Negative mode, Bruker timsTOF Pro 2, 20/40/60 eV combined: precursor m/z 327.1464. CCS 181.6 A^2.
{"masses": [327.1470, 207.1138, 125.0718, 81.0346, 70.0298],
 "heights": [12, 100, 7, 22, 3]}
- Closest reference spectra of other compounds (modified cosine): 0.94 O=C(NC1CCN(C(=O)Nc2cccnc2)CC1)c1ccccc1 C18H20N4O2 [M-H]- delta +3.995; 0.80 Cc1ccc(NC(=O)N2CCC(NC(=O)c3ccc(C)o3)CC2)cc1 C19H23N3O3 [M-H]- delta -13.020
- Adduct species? [M-H]-
- Top-ranked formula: C17H20N4O3
- Precursor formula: C17H19N4O3-
- Key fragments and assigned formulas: 207.1138 C11H15N2O2-; 125.0718 C6H9N2O-; 81.0346 C5H5O-
- Predicted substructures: amide; urea; pyridine; piperidine; furan
- Best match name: 4-(5-methylfuran-2-amido)-N-(pyridin-4-yl)piperidine-1-carboxamide
- Putative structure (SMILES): c1(C(=O)NC2CCN(C(=O)Nc3ccncc3)CC2)ccc(C)o1
